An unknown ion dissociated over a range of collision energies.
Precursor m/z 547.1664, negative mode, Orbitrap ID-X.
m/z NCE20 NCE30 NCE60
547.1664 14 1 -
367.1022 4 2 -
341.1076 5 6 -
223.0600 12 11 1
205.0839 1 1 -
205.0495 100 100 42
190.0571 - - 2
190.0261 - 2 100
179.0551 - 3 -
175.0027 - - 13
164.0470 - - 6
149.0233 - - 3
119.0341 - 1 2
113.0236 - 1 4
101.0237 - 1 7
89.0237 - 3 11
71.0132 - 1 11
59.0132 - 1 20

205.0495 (C11H9O4-) is most intense at low collision energy but is overtaken by 190.0261 (C10H6O4-) at high collision energy.
ADDUCT	[M-H]-
FRAGMENTS	223.0600 C11H11O5-, 205.0495 C11H9O4-, 190.0261 C10H6O4-, 89.0237 C3H5O3-, 71.0132 C3H3O2-, 59.0132 C2H3O2-
FORMULA	C23H32O15
CLASS	Cinnamic acids and derivatives / Hydroxycinnamic acids and derivatives
NAME	Sibiricose A6
SMILES	C1(CO)OC(OC2(CO)OC(CO)C(O)C2OC(=O)C=Cc2cc(OC)c(O)c(OC)c2)C(O)C(O)C1O
